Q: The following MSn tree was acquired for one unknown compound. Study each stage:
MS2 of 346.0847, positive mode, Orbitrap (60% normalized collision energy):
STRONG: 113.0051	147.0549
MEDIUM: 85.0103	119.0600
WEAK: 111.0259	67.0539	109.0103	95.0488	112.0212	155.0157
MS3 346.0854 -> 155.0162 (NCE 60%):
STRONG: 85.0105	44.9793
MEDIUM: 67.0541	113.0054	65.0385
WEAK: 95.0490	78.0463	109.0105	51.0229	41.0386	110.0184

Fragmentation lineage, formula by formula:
C16H16N3O4S+ -(C9H9N3O2)-> C7H7O2S+
- Adduct: [M+H]+
- Which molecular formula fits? C16H15N3O4S
- Which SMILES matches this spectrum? O=C(O)CC(NC(=O)Cn1c(=O)[nH]c2ccccc21)c1cccs1
